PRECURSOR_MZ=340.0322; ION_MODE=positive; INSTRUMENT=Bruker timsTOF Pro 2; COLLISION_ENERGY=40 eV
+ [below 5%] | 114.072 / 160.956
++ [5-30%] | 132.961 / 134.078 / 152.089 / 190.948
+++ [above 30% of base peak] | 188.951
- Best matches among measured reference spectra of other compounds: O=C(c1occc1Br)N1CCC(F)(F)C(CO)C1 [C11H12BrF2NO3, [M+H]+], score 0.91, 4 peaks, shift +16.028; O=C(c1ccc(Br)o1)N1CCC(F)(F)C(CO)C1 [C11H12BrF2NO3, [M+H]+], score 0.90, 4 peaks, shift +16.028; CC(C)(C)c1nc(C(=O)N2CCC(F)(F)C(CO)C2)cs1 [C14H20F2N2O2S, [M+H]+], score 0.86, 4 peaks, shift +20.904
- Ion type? [M+H]+
- Neutral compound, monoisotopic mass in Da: 339.0241
- Candidate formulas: C13H13Cl2F2NO3 (+2.6 ppm), C10H9F4N5S2 (+4.1 ppm), C16H9ClF3NO2 (-7.3 ppm), C8H16Cl2FN3O4S (+7.9 ppm), C9H13F4NO4S2 (+8.0 ppm); 103 CHNOPSFCl formulas within 10 ppm
- What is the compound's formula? C13H13Cl2F2NO3
- What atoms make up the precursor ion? C13H14Cl2F2NO3+
- Peak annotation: 152.089 C6H12F2NO+; 134.078 C6H10F2N+; 114.072 C6H9FN+
- In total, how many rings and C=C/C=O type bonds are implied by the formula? 6
- Which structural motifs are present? amide; phenol; alcohol; benzene ring; piperidine; aryl chloride
- Known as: 1-(3,5-dichloro-2-hydroxybenzoyl)-4-(difluoromethyl)piperidin-4-ol
- Putative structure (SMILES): O=C(c1cc(Cl)cc(Cl)c1O)N1CCC(O)(C(F)F)CC1
